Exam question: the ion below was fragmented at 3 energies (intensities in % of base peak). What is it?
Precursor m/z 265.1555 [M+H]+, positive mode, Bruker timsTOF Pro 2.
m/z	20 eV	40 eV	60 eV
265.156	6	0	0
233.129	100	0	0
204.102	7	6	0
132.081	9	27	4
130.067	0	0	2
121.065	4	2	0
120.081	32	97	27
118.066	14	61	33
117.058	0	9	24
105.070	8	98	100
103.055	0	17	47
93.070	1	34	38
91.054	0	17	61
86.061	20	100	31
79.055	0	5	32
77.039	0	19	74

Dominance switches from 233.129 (C13H17N2O2+) to 105.070 (C8H9+) across the collision energy range.
fragments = 233.129 C13H17N2O2+, 132.081 C9H10N+, 120.081 C8H10N+, 118.066 C8H8N+, 117.058 C8H7N+, 105.070 C8H9+, 103.055 C8H7+, 93.070 C7H9+
formula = C14H20N2O3
smiles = c1cccc(COC)c1CNC(=O)C1CNCCO1
